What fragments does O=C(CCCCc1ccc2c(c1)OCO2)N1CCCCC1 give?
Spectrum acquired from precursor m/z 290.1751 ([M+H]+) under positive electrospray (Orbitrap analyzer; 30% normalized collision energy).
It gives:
# 30-100%
86.0962
# 5-30%
161.0595, 168.1381, 205.0858, 290.1750
# 0-5%
112.0755
